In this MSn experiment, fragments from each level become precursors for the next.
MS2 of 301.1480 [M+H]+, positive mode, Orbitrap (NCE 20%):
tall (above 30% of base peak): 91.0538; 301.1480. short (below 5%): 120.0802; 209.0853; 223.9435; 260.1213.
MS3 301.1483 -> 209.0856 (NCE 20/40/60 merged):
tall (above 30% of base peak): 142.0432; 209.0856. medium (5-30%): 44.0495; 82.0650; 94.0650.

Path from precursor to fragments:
C16H21N4S+ -(C7H8)-> C9H13N4S+
Which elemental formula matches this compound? C16H20N4S
Structure, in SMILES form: c1ccccc1CN1CC2CN(c3nc(C)ns3)CC2C1
